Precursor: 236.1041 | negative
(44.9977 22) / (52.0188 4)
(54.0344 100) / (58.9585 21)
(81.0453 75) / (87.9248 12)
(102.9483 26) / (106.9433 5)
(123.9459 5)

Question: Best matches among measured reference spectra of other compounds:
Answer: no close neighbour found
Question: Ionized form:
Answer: [M-H]-
Question: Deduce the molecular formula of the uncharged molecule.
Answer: C11H15N3O3
Question: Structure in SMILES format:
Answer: CN1C(=O)CCC(C(=O)O)C1c1ccnn1C
Question: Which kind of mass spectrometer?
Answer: Orbitrap ID-X
Question: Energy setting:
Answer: 60% (normalized)
